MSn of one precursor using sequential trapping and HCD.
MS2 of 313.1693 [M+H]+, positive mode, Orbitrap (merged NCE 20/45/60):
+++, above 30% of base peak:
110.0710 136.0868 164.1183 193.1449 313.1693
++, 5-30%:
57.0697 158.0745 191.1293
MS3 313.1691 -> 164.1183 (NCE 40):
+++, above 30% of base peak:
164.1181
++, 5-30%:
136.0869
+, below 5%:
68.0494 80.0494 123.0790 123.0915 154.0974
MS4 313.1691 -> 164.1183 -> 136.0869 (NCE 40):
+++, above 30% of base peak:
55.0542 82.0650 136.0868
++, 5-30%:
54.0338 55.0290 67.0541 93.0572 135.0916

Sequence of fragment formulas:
C14H25N4O2S+ -(C5H11NO2S)-> C9H14N3+ -(C2H4)-> C7H10N3+
1. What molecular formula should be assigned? C14H24N4O2S
2. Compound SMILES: CC(C)CS(=O)(=O)N1CCCC(c2nnc3n2CCC3)C1
3. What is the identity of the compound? 1-(2-methylpropanesulfonyl)-3-{5H,6H,7H-pyrrolo[2,1-c][1,2,4]triazol-3-yl}piperidine
